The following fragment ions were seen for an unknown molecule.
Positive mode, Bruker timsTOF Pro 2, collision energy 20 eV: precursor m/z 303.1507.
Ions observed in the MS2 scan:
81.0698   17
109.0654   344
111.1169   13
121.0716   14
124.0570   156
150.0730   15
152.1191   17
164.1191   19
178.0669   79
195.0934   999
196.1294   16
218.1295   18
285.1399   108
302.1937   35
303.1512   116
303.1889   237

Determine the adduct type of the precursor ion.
[M+H-H2O]+
Monoisotopic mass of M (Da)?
320.1536
Top-ranked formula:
C17H21FN2O3
Unsaturation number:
8
Which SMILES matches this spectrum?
O=C(CC1(O)CCCC1)NC1CCN(c2ccccc2F)C1=O
